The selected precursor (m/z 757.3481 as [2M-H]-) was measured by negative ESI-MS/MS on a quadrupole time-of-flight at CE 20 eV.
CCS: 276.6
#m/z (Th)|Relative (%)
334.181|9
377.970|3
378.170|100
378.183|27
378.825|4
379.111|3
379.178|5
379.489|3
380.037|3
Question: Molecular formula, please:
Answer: C23H25NO4
Question: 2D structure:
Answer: O=C(Nc1cccc(COCCc2ccccc2)c1)C1CC2(C1)CC2C(=O)O
Question: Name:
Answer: 5-({3-[(2-phenylethoxy)methyl]phenyl}carbamoyl)spiro[2.3]hexane-1-carboxylic acid
